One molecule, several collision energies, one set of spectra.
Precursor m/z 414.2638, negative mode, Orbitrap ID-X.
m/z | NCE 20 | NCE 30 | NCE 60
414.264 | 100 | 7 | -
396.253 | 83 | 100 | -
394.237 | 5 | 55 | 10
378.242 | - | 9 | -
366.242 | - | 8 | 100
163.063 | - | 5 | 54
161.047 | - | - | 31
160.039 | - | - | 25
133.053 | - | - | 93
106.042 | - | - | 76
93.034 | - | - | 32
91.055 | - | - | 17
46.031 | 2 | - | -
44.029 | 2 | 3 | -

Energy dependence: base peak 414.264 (C25H36NO4-) at low CE -> 366.242 (C24H32NO2-) at high CE.
Q: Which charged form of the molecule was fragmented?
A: [M-H]-
Q: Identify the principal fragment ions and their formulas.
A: 396.253 C25H34NO3-; 366.242 C24H32NO2-; 163.063 C9H9NO2-; 133.053 C8H7NO-; 106.042 C7H6O-; 93.034 C6H5O-; 91.055 C7H7-
Q: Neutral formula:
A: C25H37NO4
Q: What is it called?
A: salmeterol
Q: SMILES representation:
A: OCc1cc(C(O)CNCCCCCCOCCCCc2ccccc2)ccc1O
